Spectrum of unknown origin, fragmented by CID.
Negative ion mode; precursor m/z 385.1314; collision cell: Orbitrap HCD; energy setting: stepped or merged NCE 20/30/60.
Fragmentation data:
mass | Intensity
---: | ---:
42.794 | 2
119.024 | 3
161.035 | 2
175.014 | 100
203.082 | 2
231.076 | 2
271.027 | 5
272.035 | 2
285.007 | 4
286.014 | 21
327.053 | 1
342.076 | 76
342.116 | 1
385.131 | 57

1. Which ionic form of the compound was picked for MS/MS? [M-H]-
2. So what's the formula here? C21H23ClN2O3
3. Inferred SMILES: CCCN1C(=O)C(C)(C)COc2ccc(NC(=O)c3ccc(Cl)cc3)cc21
